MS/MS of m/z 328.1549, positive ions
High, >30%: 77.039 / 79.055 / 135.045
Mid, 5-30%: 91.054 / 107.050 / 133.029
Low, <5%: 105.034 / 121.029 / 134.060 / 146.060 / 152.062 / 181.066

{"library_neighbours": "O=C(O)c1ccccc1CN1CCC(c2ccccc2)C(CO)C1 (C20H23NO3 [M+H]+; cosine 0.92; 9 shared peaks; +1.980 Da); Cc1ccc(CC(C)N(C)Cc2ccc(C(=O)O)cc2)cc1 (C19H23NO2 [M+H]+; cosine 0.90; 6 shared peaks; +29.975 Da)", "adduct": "[M+H]+", "candidate_formulas": "C19H21NO4 (+1.7 ppm), C16H22FNO5 (-1.8 ppm), C9H22FN7O3S (-3.9 ppm), C9H23Cl2N9 (+7.0 ppm), C17H20F3NO2 (+9.2 ppm); 39 CHNOPSFCl formulas within 10 ppm", "formula": "C19H21NO4", "fragments": "135.045 C8H7O2+; 79.055 C6H7+; 77.039 C6H5+", "diagnostic_ions": "105.034 = benzoyl; 91.054 = benzyl/tropylium; 77.039 = phenyl", "smiles": "CCN(Cc1ccccc1C(=O)O)CC1COc2ccccc2O1", "name": "2-({[(2,3-dihydro-1,4-benzodioxin-2-yl)methyl](ethyl)amino}methyl)benzoic acid", "instrument": "Bruker timsTOF Pro 2", "collision_energy": "60 eV", "ccs": "165.1"}
